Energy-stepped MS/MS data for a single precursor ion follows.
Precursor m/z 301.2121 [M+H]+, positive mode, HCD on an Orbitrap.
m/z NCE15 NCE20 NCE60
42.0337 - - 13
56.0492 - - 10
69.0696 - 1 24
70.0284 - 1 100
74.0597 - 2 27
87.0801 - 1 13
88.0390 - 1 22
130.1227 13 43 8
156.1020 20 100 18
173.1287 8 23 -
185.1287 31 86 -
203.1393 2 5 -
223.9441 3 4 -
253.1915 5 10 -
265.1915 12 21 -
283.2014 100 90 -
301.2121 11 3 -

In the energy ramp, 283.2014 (C15H27N2O3+) starts as the base peak and 70.0284 (C3H4NO+) ends as it.
formula: C15H28N2O4
smiles: CC(C)C1CN(C(=O)NCCC2(O)CCOCC2)CCO1
name: N-[2-(4-hydroxyoxan-4-yl)ethyl]-2-(propan-2-yl)morpholine-4-carboxamide
